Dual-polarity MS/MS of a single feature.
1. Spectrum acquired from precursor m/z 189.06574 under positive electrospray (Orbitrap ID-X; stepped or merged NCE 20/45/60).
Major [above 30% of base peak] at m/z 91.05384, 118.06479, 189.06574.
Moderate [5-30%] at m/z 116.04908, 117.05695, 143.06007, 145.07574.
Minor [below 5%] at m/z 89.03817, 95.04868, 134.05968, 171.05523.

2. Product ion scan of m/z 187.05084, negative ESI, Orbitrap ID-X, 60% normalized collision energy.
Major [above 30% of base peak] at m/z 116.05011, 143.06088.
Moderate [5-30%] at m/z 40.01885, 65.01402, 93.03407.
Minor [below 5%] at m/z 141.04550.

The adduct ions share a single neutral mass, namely 188.0585 from 189.06574 as [M+H]+; 188.0581 from 187.05084 as [M-H]-.
Formula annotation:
C10H8N2O2
What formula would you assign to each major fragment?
from the [M+H]+ precursor, 171.05523 C10H7N2O+, 145.07574 C9H9N2+, 143.06007 C9H7N2+
Substance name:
4-(1H-Imidazol-4-yl)benzoic Acid
Best-matching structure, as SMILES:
O=C(O)c1ccc(-c2cnc[nH]2)cc1
